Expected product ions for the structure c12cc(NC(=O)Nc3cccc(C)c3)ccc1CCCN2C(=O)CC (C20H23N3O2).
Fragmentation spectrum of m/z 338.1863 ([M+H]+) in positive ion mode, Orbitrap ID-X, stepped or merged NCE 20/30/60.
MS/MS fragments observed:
intense [> 30 %]: m/z 231.113 [C13H15N2O2+], 108.080 [C7H10N+], 175.087 [C10H11N2O+]
moderate [5–30 %]: m/z 338.186 [C20H24N3O2+], 147.055 [C8H7N2O+], 93.057 [C6H7N+], 149.107 [C9H13N2+]
faint [≤ 5 %]: m/z 121.076 [C7H9N2+], 91.054 [C7H7+], 57.033 [C3H5O+], 147.091 [C9H11N2+], 160.076 [C10H10NO+], 188.107 [C12H14NO+], 132.080 [C9H10N+]
